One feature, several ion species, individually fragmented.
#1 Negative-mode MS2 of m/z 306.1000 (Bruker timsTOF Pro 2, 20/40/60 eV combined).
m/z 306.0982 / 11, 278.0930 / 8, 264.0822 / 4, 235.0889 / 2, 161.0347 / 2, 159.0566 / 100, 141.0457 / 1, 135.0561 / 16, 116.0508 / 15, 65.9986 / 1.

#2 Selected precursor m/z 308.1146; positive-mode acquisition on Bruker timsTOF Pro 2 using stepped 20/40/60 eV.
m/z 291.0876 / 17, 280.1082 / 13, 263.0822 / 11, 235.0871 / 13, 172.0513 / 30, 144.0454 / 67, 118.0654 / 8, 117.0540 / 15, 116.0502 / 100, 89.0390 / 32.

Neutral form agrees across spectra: 307.1073 from 306.1000 as [M-H]-; 307.1073 from 308.1146 as [M+H]+.
Q: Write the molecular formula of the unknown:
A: C16H13N5O2
Q: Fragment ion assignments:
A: from the [M+H]+ precursor, 291.0876 C16H11N4O2+, 172.0513 C9H6N3O+, 89.0390 C7H5+
Q: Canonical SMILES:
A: NC(=O)c1cccc(NC(=O)c2ccccc2-n2ccnn2)c1
